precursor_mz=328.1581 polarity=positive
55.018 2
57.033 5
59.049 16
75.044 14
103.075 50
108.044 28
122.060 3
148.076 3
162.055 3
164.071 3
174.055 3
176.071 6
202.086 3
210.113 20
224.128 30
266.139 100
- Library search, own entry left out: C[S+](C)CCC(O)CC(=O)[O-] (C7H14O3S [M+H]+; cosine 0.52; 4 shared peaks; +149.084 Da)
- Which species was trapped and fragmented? [M]+
- Chemical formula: C16H26NO4S+
- Fragmentation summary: 266.139 C14H20NO4+; 224.128 C12H18NO3+; 210.113 C11H16NO3+; 108.044 C6H6NO+; 103.075 C5H11O2+
- Best-matching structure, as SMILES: CCOCC(O)COc1ccc(NC(=O)CC[S+](C)C)cc1
- Compound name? Suplatast
- Which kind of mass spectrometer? Orbitrap ID-X
- Energy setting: NCE 30
